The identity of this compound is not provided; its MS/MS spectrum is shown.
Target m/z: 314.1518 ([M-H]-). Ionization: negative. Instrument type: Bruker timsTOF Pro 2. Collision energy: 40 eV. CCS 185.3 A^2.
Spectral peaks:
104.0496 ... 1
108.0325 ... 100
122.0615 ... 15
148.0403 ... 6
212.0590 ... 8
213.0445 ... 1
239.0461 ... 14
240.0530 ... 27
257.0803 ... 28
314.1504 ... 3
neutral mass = 315.1583
formula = C17H21N3O3
rdbe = 9
groups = amide, pyridine
smiles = Cc1cc(C)c(C(=O)Nc2ccc(OCC(C)C)nc2)c(=O)[nH]1
